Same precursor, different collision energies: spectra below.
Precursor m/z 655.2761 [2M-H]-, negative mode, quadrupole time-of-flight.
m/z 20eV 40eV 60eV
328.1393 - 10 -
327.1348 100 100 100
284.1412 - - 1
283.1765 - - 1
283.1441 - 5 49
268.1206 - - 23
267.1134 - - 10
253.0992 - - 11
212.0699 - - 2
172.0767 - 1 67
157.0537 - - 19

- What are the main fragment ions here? 327.1348 C18H19N2O4-, 283.1441 C17H19N2O2-, 253.0992 C15H13N2O2-, 172.0767 C11H10NO-
- Composition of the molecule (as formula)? C18H20N2O4
- Identify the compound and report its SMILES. c1(OC)ccc2nc(C)c(C(=O)N3CCC(C(=O)O)CC3)cc2c1
